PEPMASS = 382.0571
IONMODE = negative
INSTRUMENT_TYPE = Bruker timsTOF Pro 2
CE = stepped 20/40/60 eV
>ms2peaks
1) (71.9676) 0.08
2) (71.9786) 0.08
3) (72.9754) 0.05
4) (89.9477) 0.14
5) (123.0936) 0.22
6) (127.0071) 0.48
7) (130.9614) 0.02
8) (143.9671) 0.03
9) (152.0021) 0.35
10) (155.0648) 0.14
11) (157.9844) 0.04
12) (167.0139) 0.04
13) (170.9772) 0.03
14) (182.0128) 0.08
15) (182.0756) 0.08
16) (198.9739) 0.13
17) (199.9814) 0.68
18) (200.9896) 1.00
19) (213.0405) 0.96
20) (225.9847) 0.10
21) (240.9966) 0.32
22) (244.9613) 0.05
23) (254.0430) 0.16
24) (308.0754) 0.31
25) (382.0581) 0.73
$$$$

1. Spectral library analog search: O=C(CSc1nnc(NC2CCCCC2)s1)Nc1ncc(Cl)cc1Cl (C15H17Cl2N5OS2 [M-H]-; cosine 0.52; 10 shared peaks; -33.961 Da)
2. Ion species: [M-H]-
3. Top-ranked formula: C15H18ClN5OS2
4. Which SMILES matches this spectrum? O=C(CSc1nnc(NC2CCCCC2)s1)Nc1ccc(Cl)cn1
